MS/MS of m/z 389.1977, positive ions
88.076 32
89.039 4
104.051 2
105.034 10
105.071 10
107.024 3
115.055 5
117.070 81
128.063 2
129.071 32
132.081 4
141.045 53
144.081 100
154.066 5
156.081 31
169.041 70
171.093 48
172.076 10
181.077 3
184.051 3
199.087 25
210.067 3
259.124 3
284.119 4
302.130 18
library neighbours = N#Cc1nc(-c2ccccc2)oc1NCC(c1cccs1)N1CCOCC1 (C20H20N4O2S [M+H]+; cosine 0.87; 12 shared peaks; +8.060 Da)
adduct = [M+H]+
neutral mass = 388.1899
formula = C23H24N4O2
smiles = Cc1ccc(C(CNc2oc(-c3ccccc3)nc2C#N)N2CCOCC2)cc1
instrument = Bruker timsTOF Pro 2
collision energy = 40 eV
ccs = 200.4
